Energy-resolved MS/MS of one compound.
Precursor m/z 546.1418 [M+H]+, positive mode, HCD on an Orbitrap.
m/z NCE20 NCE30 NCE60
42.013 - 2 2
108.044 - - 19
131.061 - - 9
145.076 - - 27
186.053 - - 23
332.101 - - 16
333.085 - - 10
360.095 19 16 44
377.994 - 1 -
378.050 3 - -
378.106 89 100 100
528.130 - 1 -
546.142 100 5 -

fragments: 360.095 C18H13F3N3O2+; 332.101 C17H13F3N3O+
formula: C25H22F3N5O4S
class: Pyridines and derivatives / Pyrazolylpyridines
smiles: Cc1c(-c2ccnn2C)cc(C(=O)NCc2ccc(S(C)(=O)=O)cn2)c(=O)n1-c1cccc(C(F)(F)F)c1
